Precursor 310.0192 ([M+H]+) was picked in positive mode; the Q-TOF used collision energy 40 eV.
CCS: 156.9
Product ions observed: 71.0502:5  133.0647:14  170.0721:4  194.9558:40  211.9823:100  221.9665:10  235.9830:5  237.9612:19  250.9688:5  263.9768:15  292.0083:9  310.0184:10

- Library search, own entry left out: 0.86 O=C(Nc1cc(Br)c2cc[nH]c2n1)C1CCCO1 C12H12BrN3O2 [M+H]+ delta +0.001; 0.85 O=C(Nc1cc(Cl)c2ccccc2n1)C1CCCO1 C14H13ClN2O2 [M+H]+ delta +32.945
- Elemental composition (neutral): C12H12BrN3O2
- Main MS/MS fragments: 237.9612 C8H5BrN3O+; 211.9823 C7H7BrN3+; 194.9558 C7H4BrN2+
- Ring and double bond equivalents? 8
- Give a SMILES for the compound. O=C(Nc1ncc2[nH]ccc2c1Br)C1CCCO1
